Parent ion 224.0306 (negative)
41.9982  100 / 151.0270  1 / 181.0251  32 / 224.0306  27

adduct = [M-H]-
formula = C8H7N3O5
fragments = 181.0251 C7H5N2O4-, 41.9982 CNO-
diagnostic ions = 41.9982 = cyanate
rdbe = 7
class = Benzenoids > Benzene and substituted derivatives > Toluenes
name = dinitolmide
smiles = C(N)(=O)c1cc([N+](=O)[O-])cc([N+](=O)[O-])c1C
instrument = Orbitrap ID-X
collision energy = NCE 15%
